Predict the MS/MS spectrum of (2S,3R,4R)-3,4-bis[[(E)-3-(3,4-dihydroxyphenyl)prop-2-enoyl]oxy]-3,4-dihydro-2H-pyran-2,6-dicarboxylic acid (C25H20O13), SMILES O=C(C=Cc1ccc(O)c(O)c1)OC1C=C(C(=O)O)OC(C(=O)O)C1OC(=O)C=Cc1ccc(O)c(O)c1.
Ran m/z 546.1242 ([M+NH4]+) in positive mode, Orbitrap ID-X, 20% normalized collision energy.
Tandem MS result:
mz         Int.       assignment
================================
163.0392   100        C9H7O3+
169.0135   70         C7H5O5+
181.0498   11         C9H9O4+
331.0454   2          C16H11O8+
349.0558   89         C16H13O9+
